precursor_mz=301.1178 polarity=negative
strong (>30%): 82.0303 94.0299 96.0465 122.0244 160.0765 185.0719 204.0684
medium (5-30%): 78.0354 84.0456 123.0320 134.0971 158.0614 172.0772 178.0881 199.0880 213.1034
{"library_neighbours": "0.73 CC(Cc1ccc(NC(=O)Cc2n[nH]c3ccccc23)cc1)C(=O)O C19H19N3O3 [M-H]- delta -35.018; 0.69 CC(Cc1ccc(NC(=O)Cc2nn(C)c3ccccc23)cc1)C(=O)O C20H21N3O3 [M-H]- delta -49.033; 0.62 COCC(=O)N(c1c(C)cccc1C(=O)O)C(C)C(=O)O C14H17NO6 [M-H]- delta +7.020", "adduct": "[M-H]-", "neutral_mass": "302.1267", "candidate_formulas": "C9H15FN8O3 (-0.1 ppm), C15H21F2O2P (+1.2 ppm), C9H23FN4O2S2 (+1.4 ppm), C16H18N2O4 (-5.2 ppm); 38 CHNOPSFCl formulas within 10 ppm", "formula": "C16H18N2O4", "precursor_ion": "C16H17N2O4-", "smiles": "Cc1cc(CC(=O)Nc2ccc(CC(C)C(=O)O)cc2)no1", "instrument": "Bruker timsTOF Pro 2", "collision_energy": "40 eV", "ccs": "165.7"}
